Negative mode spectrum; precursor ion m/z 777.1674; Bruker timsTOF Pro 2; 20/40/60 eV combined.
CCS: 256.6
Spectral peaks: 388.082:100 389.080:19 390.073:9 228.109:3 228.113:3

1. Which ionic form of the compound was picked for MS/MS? [2M-H]-
2. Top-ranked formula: C18H19N3O3S2
3. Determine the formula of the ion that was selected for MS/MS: C36H37N6O6S4-
4. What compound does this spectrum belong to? 3-{4-[(5-methylthiophen-2-yl)sulfonyl]piperazine-1-carbonyl}-1H-indole
5. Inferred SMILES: Cc1ccc(S(=O)(=O)N2CCN(C(=O)c3c[nH]c4ccccc34)CC2)s1
